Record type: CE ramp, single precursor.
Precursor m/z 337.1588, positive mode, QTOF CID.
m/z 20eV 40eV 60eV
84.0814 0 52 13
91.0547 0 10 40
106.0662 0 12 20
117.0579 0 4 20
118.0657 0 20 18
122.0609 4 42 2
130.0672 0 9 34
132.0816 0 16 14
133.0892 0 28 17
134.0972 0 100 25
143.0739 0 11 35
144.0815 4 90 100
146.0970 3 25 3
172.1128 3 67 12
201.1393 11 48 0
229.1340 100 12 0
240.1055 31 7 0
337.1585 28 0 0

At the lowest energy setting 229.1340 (C14H17N2O+) is the base peak; at the highest, 144.0815 (C10H10N+) is.
The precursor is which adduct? [M+H]+
Annotated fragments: 240.1055 C12H18NO2S+; 229.1340 C14H17N2O+; 201.1393 C13H17N2+; 172.1128 C12H14N+; 146.0970 C10H12N+; 144.0815 C10H10N+; 143.0739 C10H9N+; 134.0972 C9H12N+
Formula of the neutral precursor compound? C17H24N2O3S
Name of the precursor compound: 1-cyclopropyl-3-({3-[(propane-2-sulfonyl)methyl]phenyl}amino)pyrrolidin-2-one
Give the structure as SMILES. CC(C)S(=O)(=O)Cc1cccc(NC2CCN(C3CC3)C2=O)c1
